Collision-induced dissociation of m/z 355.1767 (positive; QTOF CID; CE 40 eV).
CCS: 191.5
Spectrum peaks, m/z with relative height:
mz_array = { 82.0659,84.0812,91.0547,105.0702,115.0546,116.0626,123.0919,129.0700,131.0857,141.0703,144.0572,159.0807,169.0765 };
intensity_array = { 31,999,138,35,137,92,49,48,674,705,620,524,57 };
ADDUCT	[M+H]+
NEUTRAL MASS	354.1692
FORMULA	C19H22N4O3
PRECURSOR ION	C19H23N4O3+
FRAGMENTS	159.0807 C11H11O+; 144.0572 C8H6N3+; 141.0703 C11H9+; 131.0857 C10H11+; 84.0812 C5H10N+
SMILES	Cc1cccc(C2CC2C(=O)N2CCCC(n3cc(C(=O)O)nn3)C2)c1
